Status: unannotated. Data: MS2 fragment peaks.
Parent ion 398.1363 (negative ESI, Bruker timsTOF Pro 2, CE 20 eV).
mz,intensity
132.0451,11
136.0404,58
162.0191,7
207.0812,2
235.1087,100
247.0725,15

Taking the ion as [M-H]-, the neutral mass is 398.1363 + 1.0073 = 399.1436 Da.
Taking C20H21N3O6 from the 123 candidates at 10 ppm (+1.4 ppm error, RDBE 12).
Breaking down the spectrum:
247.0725 C12H11N2O4-, loss of C8H9NO2
235.1087 C12H15N2O3-, loss of C8H5NO3
162.0191 C8H4NO3-, loss of C12H16N2O3
136.0404 C7H6NO2-, loss of C13H14N2O4
132.0451 C8H6NO-, loss of C12H14N2O5
Candidate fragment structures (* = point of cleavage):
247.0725 *C(=O)CN(CC)C(=O)Cc1ccccc1[N+](=O)[O-]
235.1087 *N(CC)CC(=O)Nc1ccc2c(c1)OCCO2
162.0191 *C(=O)Cc1ccccc1[N+](=O)[O-]
136.0404 *Cc1ccccc1[N+](=O)[O-]
Thus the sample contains N-(2,3-dihydro-1,4-benzodioxin-6-yl)-2-[N-ethyl-2-(2-nitrophenyl)acetamido]acetamide (C20H21N3O6), drawn as CCN(CC(=O)Nc1ccc2c(c1)OCCO2)C(=O)Cc1ccccc1[N+](=O)[O-].
